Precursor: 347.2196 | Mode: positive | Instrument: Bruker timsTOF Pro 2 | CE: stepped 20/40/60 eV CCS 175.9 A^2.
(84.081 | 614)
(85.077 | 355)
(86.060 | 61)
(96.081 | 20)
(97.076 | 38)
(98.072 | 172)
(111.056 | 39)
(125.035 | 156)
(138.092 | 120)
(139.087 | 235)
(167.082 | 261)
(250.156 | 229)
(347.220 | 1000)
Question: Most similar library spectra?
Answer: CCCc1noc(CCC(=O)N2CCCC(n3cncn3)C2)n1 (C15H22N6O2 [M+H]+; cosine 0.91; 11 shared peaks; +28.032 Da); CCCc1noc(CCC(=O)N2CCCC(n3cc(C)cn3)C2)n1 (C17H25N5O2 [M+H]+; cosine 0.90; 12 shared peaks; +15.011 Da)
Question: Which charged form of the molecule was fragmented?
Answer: [M+H]+
Question: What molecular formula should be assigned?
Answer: C17H26N6O2
Question: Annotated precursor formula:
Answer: C17H27N6O2+
Question: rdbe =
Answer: 8
Question: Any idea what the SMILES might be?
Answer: CCCc1noc(CCC(=O)N2CCCC(n3nc(C)nc3C)C2)n1
Question: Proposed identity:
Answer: 1-[3-(3,5-dimethyl-1H-1,2,4-triazol-1-yl)piperidin-1-yl]-3-(3-propyl-1,2,4-oxadiazol-5-yl)propan-1-one
